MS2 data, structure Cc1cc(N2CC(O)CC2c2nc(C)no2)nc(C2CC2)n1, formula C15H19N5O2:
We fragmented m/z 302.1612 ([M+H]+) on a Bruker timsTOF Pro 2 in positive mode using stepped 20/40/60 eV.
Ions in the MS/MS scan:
strong (>30%): 302.163 [C15H20N5O2+]
medium (5-30%): 133.077 [C8H9N2+] 160.087 [C9H10N3+] 174.104 [C10H12N3+] 175.111 200.119 [C12H14N3+] 218.130 [C12H16N3O+]
weak (<5%): 92.050 147.085 176.083 [C9H10N3O+]
CCS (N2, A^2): 171.5
